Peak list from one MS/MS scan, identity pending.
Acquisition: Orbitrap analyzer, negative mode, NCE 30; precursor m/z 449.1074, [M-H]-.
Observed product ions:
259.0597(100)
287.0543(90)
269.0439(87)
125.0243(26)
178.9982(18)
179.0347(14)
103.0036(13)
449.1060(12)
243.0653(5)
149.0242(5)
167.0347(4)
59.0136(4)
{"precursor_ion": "C21H21O11-", "fragments": "287.0543 C15H11O6-, 269.0439 C15H9O5-, 259.0597 C14H11O5-, 243.0653 C14H11O4-, 179.0347 C9H7O4-, 178.9982 C8H3O5-, 125.0243 C6H5O3-, 103.0036 C3H3O4-", "neutral_losses": "C6H10O5 (an anhydrohexose) to 287.0543, C6H12O6 (a hexose) to 269.0439", "diagnostic_ions": "59.0136 = acetate or sugar cross-ring ion", "formula": "C21H22O11", "rdbe": "11", "np_class": "Shikimates and Phenylpropanoids > Flavonoids", "smiles": "O=C1c2c(OC3OC(CO)C(O)C(O)C3O)cc(O)cc2OC1(O)Cc1ccc(O)cc1", "name": "Hovetrichoside C"}
